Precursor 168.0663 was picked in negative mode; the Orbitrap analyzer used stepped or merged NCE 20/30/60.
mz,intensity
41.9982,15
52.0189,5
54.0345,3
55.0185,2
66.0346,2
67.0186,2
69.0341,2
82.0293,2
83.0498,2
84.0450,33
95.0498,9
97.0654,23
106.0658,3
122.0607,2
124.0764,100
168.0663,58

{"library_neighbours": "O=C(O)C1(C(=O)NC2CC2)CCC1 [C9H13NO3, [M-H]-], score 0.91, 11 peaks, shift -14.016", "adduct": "[M-H]-", "formula": "C8H11NO3", "fragments": "124.0764 C7H10NO-, 106.0658 C7H8N-, 95.0498 C6H7O-, 84.0450 C4H6NO-, 54.0345 C3H4N-, 52.0189 C3H2N-, 41.9982 CNO-", "smiles": "O=C(O)C1(C(=O)NC2CC2)CC1"}
